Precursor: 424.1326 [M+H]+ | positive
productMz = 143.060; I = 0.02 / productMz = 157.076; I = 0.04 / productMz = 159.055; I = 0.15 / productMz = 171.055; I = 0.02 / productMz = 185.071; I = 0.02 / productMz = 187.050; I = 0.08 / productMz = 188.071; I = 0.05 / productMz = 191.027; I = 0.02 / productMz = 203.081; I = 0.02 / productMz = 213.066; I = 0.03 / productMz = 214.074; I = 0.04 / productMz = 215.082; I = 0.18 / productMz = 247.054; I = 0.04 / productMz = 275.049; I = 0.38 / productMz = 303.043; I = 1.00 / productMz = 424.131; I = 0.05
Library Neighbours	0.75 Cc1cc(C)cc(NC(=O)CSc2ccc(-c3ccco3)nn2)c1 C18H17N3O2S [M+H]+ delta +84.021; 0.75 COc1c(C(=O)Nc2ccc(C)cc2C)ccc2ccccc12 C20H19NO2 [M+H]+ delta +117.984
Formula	C22H21N3O4S
Smiles	Cc1ccc(NC(=O)CSc2nccn(-c3ccc4c(c3)OCCO4)c2=O)c(C)c1
Instrument	Orbitrap ID-X
Collision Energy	merged NCE 15/20/60
